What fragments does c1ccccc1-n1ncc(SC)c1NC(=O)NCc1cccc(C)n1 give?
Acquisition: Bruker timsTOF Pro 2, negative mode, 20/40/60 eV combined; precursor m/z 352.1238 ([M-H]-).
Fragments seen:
189.037 100 / 204.060 44 [C10H10N3S-] / 352.124 29 [C18H18N5OS-] / 95.979 5 / 96.987 4 / 216.024 3 [C10H6N3OS-] / 117.045 2 [C7H5N2-] / 337.101 2 [C17H15N5OS-]
CCS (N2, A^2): 187.4
